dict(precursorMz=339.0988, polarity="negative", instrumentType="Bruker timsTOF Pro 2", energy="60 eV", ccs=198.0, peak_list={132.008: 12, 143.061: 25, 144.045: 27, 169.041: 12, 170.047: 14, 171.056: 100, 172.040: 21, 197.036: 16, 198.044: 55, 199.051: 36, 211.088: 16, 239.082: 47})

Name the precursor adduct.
[M-H]-
Candidate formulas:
C18H16N2O5 (+0.5 ppm), C9H21N6O4PS (-6.4 ppm), C18H16F4O2 (-7.5 ppm); 90 CHNOPSFCl formulas within 10 ppm
Formula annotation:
C18H16N2O5
Can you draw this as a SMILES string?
O=C(O)C1CC1C(=O)Nc1cccc(-c2ccc3c(c2)OCCO3)n1
